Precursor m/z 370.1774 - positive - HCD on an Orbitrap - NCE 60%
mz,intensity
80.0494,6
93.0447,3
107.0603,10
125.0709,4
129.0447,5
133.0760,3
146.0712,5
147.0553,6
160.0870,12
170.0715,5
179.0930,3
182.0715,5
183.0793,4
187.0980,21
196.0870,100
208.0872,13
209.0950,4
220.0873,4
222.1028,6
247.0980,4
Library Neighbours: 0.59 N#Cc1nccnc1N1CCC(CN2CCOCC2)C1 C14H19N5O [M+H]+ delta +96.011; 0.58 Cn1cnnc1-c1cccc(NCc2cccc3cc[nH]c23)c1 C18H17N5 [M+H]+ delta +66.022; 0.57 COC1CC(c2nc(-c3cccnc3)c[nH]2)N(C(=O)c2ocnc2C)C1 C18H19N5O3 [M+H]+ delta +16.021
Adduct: [M+H]+
Neutral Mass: 369.1702
Candidate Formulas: C21H19N7 (-0.2 ppm), C17H24FN3O5 (+0.3 ppm), C16H30F2NO2PS (-0.5 ppm), C15H26F3N3O2S (+0.9 ppm); 30 CHNOPSFCl formulas within 5 ppm
Formula: C21H19N7
Class: Naphthyridines
Groups: pyridine, imidazole
Smiles: Cc1ncc(C)n2nc(C3CC3c3nc4c5cccnc5ccn4c3C)nc12
